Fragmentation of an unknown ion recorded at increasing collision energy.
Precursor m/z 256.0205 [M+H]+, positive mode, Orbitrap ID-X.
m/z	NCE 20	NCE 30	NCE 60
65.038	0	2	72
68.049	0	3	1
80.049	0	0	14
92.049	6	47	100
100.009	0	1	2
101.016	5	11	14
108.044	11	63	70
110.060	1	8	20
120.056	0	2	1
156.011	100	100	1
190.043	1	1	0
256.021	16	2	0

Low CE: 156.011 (C6H6NO2S+) most intense. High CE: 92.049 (C6H6N+) most intense.
1. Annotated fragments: 156.011 C6H6NO2S+, 101.016 C3H5N2S+, 92.049 C6H6N+
2. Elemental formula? C9H9N3O2S2
3. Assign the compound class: Benzenoids > Benzene and substituted derivatives > Benzenesulfonamides
4. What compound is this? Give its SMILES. Nc1ccc(S(=O)(=O)Nc2nccs2)cc1
5. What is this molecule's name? sulfathiazole
